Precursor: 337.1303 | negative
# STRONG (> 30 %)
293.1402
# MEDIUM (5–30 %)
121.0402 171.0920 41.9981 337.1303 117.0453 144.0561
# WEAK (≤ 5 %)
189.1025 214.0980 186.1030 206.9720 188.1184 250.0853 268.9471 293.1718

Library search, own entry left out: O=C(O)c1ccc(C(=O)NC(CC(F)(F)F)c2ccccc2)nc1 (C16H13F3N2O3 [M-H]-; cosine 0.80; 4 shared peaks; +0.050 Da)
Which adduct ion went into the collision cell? [M-H]-
Candidate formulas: C14H23FO8 (-0.4 ppm), C18H18N4O3 (-0.9 ppm), C9H20FN8O3P (-1.3 ppm), C13H19ClN8O (+1.6 ppm), C18H21ClF2N2 (+4.3 ppm); 27 CHNOPSFCl formulas within 5 ppm
What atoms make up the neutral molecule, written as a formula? C18H18N4O3
What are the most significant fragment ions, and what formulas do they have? 293.1402 C17H17N4O-, 171.0920 C11H11N2-, 121.0402 C6H5N2O-, 117.0453 C7H5N2-, 41.9981 CNO-
In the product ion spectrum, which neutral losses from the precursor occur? CO2 (carbon dioxide) to 293.1402
Substructures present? carboxylic acid; amide; benzene ring; pyridine; imidazole
Structure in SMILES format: CC(C)C(NC(=O)c1ccc(C(=O)O)cn1)c1nc2ccccc2[nH]1
Which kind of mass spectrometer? Orbitrap ID-X
CE: NCE 20/30/60 merged
